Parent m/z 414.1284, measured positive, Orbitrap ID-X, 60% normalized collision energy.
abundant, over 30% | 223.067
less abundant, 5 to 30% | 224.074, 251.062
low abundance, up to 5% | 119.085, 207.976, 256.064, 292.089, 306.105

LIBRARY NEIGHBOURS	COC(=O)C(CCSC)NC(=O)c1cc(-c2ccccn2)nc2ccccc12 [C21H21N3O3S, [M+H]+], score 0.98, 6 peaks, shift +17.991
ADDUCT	[M+H]+
FORMULA	C21H20FN3O3S
FRAGMENTS	306.105 C18H13FN3O+, 256.064 C14H9FN2O2+, 251.062 C15H8FN2O+, 223.067 C14H8FN2+
SMILES	COC(=O)C(CCSC)NC(=O)c1cc(-c2ccccn2)nc2cc(F)ccc12
